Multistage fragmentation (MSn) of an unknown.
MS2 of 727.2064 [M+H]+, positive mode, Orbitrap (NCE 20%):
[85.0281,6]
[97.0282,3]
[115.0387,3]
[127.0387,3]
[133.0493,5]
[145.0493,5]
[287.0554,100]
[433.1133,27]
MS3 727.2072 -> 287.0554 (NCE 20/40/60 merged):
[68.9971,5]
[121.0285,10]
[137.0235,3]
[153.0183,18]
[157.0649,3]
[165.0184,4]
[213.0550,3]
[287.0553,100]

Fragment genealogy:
C32H39O19+ -(C17H28O13)-> C15H11O6+
formula	C32H38O19
class	Flavonoids / Flavonoid glycosides
smiles	CC1OC(Oc2cc(O)c3c(=O)c(OC4OC(CO)C(OC5OC(CO)C(O)C(O)C5O)C4O)c(-c4ccc(O)cc4)oc3c2)C(O)C(O)C1O
